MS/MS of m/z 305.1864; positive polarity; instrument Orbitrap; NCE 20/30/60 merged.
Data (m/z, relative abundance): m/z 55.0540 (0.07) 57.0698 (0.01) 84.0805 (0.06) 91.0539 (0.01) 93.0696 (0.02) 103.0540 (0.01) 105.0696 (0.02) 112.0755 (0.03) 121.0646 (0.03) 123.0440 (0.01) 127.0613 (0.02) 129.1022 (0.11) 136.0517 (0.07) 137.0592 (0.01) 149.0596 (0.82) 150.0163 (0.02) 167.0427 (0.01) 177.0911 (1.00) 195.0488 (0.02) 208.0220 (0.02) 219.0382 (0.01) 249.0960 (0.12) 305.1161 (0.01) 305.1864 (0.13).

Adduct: [M+H]+
Neutral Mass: 304.1787
Precursor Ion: C17H25N2O3+
Fragments: 177.0911 C11H13O2+; 149.0596 C9H9O2+; 129.1022 C6H13N2O+
Diagnostic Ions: 84.0805 = tetrahydropyridinium (piperidine type)
Formula: C17H24N2O3
Rdbe: 7
Groups: amide; secondary amine; benzene ring; piperidine
Smiles: CCC(NC(=O)C1CCCNC1)c1ccc2c(c1)OCCO2
